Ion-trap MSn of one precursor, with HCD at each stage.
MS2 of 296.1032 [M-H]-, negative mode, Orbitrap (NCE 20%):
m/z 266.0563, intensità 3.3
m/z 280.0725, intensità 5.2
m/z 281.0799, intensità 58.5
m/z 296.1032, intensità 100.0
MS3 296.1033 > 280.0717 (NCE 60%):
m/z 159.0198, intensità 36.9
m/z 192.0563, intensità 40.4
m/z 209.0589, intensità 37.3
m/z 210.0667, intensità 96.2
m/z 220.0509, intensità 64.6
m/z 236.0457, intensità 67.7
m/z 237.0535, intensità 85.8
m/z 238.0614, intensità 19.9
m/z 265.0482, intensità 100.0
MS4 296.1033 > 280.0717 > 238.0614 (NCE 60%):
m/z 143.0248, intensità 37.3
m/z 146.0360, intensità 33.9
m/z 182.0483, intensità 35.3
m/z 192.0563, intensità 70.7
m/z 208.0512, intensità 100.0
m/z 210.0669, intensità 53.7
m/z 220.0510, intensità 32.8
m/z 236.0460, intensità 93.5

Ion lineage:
C16H14N3O3- -(CH4)-> C15H10N3O3- -(C2H2O)-> C13H8N3O2-
FORMULA	C16H15N3O3
CLASS	Diazanaphthalenes / Benzodiazines
SMILES	COc1cc2ncnc(Nc3cccc(O)c3)c2cc1OC
NAME	whi-p180
